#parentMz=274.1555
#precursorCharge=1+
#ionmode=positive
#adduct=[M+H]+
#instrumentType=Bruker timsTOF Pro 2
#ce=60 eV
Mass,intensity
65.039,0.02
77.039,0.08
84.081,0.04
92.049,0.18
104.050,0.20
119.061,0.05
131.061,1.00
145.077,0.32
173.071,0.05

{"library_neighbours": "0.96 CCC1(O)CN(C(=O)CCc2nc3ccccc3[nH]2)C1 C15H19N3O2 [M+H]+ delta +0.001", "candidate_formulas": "C15H19N3O2 (+1.8 ppm), C12H20FN3O3 (-2.4 ppm), C8H16FN9O (+7.5 ppm); 12 CHNOPSFCl formulas within 10 ppm", "formula": "C15H19N3O2", "smiles": "O=C(CCc1nc2ccccc2[nH]1)N1CCCC(O)C1"}
